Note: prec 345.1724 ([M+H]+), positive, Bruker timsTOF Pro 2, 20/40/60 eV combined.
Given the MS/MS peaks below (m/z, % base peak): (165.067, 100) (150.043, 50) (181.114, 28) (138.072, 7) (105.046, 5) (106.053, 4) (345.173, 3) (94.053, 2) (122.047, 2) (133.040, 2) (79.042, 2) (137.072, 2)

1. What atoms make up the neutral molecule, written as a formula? C18H21FN4O2
2. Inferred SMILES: O=C(Nc1cc(C)cnc1OC)N1CCN(c2ccccc2F)CC1
